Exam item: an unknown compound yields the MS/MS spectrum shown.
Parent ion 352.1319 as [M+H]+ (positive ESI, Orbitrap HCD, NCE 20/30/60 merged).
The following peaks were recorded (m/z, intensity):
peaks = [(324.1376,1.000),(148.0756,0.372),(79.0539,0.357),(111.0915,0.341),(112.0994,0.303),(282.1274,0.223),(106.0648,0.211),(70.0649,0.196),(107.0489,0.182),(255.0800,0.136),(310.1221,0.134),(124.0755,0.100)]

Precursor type [M+H]+; M(neutral) = 352.1319 - 1.0073 = 351.1246 Da.
39 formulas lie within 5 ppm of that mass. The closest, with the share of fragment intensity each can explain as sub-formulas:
C17H14FN7O +0.7 ppm, 100%
C16H21N3O4S -1.9 ppm, 100%
C14H15F2N7O2 -2.6 ppm, 100%
Both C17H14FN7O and C16H21N3O4S rationalize the MS/MS pattern to the same extent, and the correct formula is C16H21N3O4S (-1.9 ppm, RDBE 8).
Going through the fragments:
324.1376 C15H22N3O3S+, loss of carbon monoxide (CO)
282.1274 C13H20N3O2S+, loss of C3H2O2
148.0756 C9H10NO+, loss of C7H12N2O3S
112.0994 C6H12N2+, loss of C10H10NO4S
111.0915 C6H11N2+, loss of C10H11NO4S
106.0648 C7H8N+, loss of C9H14N2O4S
70.0649 C4H8N+, loss of C12H14N2O4S
Fragment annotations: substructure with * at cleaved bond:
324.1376 *CN(CCN(*)C1CC1)S(=O)(=O)c1ccc(C)c(NC(C)=O)c1
148.0756 *c1ccc(C)c(NC(C)=O)c1
106.0648 *Nc1cc(*)ccc1C
70.0649 *CN(*)C1CC1
Structure: CC(=O)Nc1cc(S(=O)(=O)N2CCN(C3CC3)C(=O)C2)ccc1C (C16H21N3O4S).
